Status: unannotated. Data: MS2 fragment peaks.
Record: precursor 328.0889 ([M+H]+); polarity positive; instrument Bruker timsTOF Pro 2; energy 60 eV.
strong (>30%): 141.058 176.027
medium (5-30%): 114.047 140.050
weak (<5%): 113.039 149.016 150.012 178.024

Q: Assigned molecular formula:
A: C14H18ClN3O2S
Q: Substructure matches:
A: secondary amine; sulfonamide; benzene ring; pyridine; aryl chloride
Q: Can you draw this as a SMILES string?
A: CN(C)S(=O)(=O)CCNCc1ccc(Cl)c2cccnc12
